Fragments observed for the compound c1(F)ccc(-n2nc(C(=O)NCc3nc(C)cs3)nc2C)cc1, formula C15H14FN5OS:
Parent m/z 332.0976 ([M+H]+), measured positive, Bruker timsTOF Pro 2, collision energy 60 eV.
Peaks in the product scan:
68.051;8,70.996;35,72.004;69,83.030;16,85.012;17,95.029;10
112.022;100,135.036;25,204.057;5
Collision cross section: 180.4
